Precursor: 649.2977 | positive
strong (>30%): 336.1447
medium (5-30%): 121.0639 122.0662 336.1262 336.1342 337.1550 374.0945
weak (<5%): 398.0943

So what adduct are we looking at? [2M+Na]+. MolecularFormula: C16H19N5O2. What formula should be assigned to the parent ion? C32H38N10NaO4+. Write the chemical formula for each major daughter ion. 121.0639 C8H9O+. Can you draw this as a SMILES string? COc1cccc(CNC(=O)Nc2nn(C(C)C)cc2C#N)c1. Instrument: Bruker timsTOF Pro 2. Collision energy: 60 eV. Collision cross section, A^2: 253.0.
